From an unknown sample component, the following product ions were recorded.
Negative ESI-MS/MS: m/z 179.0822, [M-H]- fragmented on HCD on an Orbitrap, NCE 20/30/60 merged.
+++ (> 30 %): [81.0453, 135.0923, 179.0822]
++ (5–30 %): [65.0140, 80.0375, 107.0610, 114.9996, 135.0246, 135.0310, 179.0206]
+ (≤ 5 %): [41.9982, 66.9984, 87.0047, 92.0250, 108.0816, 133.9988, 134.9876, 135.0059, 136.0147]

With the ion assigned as [M-H]-, the free molecule has mass 179.0822 + 1.0073 = 180.0895.
My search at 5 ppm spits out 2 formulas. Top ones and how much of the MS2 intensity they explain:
C9H12N2O2 -2.2 ppm, 77%
C4H13ClN6 +2.5 ppm, 3%
Second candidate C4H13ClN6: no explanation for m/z 135.0923. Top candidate C9H12N2O2: C8H11N2-.
The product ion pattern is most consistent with C9H12N2O2 (mass error -2.2 ppm, RDBE 5).
Fragment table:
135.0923 C8H11N2-, loss of carbon dioxide (CO2)
107.0610 C6H7N2-, loss of C3H4O2
81.0453 C4H5N2-, loss of C5H6O2
80.0375 C4H4N2-, loss of C5H7O2
65.0140 C3HN2-, loss of C6H10O2
Assigned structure O=C(O)CC1CCn2cncc2C1; molecular formula C9H12N2O2.
